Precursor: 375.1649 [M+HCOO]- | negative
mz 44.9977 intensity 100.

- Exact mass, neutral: 330.1667
- Possible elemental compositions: C15H21F3N4O (-0.1 ppm), C18H20F2N4 (+3.3 ppm), C20H26O2S (+4.1 ppm), C12H23ClN8O (-5.0 ppm); 23 CHNOPSFCl formulas within 5 ppm
- Formula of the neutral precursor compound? C15H21F3N4O
- Molecular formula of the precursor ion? C16H22F3N4O3-
- What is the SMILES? O=C(C1CC1(C)C)N(C)Cc1nnc2n1CC(C(F)(F)F)CC2
- MS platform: Orbitrap ID-X
- Energy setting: NCE 15
